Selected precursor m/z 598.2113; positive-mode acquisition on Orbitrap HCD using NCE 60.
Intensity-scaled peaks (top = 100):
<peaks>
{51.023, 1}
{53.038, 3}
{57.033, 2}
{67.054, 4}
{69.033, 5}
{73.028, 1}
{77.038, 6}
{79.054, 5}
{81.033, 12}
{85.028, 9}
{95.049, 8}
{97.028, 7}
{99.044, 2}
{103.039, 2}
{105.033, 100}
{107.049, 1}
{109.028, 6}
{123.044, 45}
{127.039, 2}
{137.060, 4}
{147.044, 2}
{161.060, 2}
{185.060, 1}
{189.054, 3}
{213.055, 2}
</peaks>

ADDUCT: [M+NH4]+
CANDIDATE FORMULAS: C20H37O17P (+1.1 ppm), C27H32O14 (-3.0 ppm), C34H32Cl2F2O2 (+4.7 ppm); 377 CHNOPSFCl formulas within 5 ppm
FORMULA: C27H32O14
PRECURSOR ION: C27H36NO14+
FRAGMENTS: 123.044 C7H7O2+; 105.033 C7H5O+; 81.033 C5H5O+
GROUPS: ester, phenol, alcohol, glycoside, benzene ring
SMILES: O=C(OCC1OC(Oc2ccc(O)cc2COC(=O)C2(O)C(O)CCC(O)C2O)C(O)C(O)C1O)c1ccccc1
